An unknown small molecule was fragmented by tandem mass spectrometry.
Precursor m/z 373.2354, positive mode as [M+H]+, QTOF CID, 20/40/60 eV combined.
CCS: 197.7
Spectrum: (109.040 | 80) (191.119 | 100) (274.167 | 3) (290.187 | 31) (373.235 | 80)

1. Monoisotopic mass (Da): 372.2274
2. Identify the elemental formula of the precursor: C19H29N6O2+
3. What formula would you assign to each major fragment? 290.187 C16H24N3O2+, 191.119 C11H15N2O+, 109.040 C5H5N2O+
4. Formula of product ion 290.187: C16H24N3O2+
5. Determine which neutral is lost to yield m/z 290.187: C3H5N3
6. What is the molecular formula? C19H28N6O2
7. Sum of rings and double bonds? 9
8. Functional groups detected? amide, methoxy, pyrrolidine, pyrazole
9. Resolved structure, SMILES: COC1CC(c2nncn2C)N(C(=O)c2cc(C)n(C3CCCCC3)n2)C1
